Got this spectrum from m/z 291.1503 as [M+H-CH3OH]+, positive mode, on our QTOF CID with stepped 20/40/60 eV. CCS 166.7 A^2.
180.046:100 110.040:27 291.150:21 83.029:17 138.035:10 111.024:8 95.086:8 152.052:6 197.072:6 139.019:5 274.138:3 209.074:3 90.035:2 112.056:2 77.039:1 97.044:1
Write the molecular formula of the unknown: C17H23FN2O3. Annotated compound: 5-acetamido-2-fluoro-N-(3-methoxy-2,2,3-trimethylcyclobutyl)benzamide. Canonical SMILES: N(C(C)=O)c1ccc(F)c(C(=O)NC2CC(C)(OC)C2(C)C)c1.
